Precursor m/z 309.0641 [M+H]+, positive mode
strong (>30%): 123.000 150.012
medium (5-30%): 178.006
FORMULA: C14H13ClN2O4
PRECURSOR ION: C14H14ClN2O4+
FRAGMENTS: 178.006 C9H5ClNO+; 150.012 C8H5ClN+
NAME: 4-(5-chloro-1H-indole-2-carbonyl)morpholine-2-carboxylic acid
SMILES: c12cc(Cl)ccc1[nH]c(C(=O)N1CCOC(C(=O)O)C1)c2
INSTRUMENT: Bruker timsTOF Pro 2
COLLISION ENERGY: 60 eV
CCS: 167.2
